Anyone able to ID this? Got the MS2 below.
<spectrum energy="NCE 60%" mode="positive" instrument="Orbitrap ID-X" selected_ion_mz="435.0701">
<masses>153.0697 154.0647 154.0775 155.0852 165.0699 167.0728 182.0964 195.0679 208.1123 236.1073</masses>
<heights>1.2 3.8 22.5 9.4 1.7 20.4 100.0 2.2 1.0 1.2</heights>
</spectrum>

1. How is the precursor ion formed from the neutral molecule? [M+H]+
2. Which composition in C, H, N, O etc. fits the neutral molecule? C23H19BrN2O2
3. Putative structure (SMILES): c1(Br)ccccc1NC(=O)C1CC(=O)N(c2ccc3c4c(cccc24)CC3)C1
